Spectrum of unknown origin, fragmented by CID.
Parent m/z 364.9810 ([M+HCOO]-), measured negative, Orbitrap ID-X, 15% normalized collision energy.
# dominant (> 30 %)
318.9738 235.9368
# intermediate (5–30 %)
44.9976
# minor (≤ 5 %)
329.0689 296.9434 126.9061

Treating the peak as [M+HCOO]- leaves a neutral of 364.9810 - 44.9982 = 319.9828 Da.
Elemental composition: C10H10FIN2O, +1.9 ppm, RDBE 6.
Going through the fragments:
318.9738 C10H9FIN2O-, loss of formic acid from the adduct (CH2O2)
235.9368 C6H4FIN-, loss of C5H7NO3
Fragments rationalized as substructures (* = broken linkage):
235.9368 *Nc1ccc(I)cc1F
Spectrum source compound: N(C(=O)Nc1ccc(I)cc1F)C1CC1, C10H10FIN2O.
